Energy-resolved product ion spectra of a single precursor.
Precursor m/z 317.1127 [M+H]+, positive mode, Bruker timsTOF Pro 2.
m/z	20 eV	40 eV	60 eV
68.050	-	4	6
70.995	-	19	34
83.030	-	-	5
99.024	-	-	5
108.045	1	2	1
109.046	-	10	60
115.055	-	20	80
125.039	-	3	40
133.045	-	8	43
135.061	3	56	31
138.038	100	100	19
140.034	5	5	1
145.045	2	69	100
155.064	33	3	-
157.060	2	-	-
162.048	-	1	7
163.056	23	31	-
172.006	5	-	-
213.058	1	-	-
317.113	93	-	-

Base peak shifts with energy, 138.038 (C7H8NS+) first, then 145.045 (C10H6F+) at the top of the ramp.
MS2 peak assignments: 163.056 C10H8FO+; 145.045 C10H6F+; 138.038 C7H8NS+; 135.061 C9H8F+; 133.045 C9H6F+; 125.039 C10H5+; 115.055 C9H7+; 109.046 C7H6F+
Neutral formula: C17H17FN2OS
Suggested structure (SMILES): O=C(NCc1csc(C2CC2)n1)C1CC1c1cccc(F)c1
